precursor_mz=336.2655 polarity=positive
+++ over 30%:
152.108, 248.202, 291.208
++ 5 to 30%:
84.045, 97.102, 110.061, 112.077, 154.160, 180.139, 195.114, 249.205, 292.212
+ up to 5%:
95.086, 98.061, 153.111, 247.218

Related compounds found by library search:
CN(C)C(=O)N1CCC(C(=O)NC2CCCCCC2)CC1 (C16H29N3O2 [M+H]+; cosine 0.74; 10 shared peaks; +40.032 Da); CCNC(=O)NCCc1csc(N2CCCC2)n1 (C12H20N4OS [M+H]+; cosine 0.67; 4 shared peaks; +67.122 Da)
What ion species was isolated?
[M+H]+
Anyone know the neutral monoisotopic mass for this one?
335.2573
Molecular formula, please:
C19H33N3O2
What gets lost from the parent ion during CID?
C2H7N (dimethylamine or ethylamine) to 291.208
Substructure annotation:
amide, urea, piperidine
Connectivity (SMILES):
C=CCN(CC1CCCCC1)C(=O)C1CCN(C(=O)N(C)C)CC1
Instrument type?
Bruker timsTOF Pro 2
Collision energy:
40 eV
CCS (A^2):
182.7
